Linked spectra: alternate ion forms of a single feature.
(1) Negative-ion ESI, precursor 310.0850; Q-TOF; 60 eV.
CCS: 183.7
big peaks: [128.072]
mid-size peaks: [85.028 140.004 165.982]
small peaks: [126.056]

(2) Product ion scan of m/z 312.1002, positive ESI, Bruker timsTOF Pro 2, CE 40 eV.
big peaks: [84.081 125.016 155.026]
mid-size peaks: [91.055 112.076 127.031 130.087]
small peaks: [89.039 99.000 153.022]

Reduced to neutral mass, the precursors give 311.0923 from 310.0850 as [M-H]-, 311.0929 from 312.1002 as [M+H]+.
MolecularFormula:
C15H18ClNO4
What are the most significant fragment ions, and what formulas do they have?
from the [M-H]- precursor, 165.982 C8H3ClO2-; 140.004 C7H5ClO-; 128.072 C6H10NO2-; 85.028 C4H5O2-
Proposed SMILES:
COc1ccc(Cl)cc1CC(=O)N1CCC(C)(C(=O)O)C1
Library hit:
1-[2-(5-chloro-2-methoxyphenyl)acetyl]-3-methylpyrrolidine-3-carboxylic acid
